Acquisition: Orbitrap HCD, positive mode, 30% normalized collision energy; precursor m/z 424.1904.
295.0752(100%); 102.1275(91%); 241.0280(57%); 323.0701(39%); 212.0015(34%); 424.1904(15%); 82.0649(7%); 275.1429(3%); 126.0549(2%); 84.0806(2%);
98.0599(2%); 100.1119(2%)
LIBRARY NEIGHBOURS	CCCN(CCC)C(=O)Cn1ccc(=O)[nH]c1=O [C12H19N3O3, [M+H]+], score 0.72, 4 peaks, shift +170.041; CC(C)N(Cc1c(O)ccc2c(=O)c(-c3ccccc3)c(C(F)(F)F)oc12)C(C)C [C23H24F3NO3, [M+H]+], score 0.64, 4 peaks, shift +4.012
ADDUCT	[M+H]+
FORMULA	C20H29N3O5S
PRECURSOR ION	C20H30N3O5S+
RDBE	8
GROUPS	amide; lactam; sulfonamide; benzene ring; piperidine
SMILES	CCCN(CCC)C(=O)C1CCN(S(=O)(=O)c2ccc3c(c2)NC(=O)CO3)CC1
